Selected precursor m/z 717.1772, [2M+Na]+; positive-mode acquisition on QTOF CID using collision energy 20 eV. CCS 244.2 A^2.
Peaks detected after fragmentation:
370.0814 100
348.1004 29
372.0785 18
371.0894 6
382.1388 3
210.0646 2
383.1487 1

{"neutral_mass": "347.0924", "formula": "C18H18ClNO4", "fragments": "370.0814 C18H18ClNNaO4+", "smiles": "OC(=O)c1cc(CN(C)C(=O)C2(c3cccc(Cl)c3)CC2)oc1C", "name": "5-({1-[1-(3-chlorophenyl)cyclopropyl]-N-methylformamido}methyl)-2-methylfuran-3-carboxylic acid"}
